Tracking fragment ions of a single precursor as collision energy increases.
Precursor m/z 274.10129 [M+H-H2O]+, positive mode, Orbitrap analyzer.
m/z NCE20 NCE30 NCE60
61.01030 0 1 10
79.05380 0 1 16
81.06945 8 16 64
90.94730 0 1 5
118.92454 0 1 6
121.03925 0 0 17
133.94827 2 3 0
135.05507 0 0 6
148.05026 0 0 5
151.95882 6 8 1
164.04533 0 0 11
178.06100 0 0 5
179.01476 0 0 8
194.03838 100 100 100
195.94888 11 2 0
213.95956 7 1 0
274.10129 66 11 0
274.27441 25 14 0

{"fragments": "194.03838 C8H8N3OS+, 81.06945 C6H9+, 79.05380 C6H7+", "formula": "C14H17N3O2S", "name": "8-((1S,2S)-2-Hydroxy-2-methylcyclopentyl)-2-(methylthio)pyrido[2,3-d]pyrimidin-7(8H)-one", "smiles": "C1(n2c(=O)ccc3cnc(SC)nc32)CCCC1(C)O"}
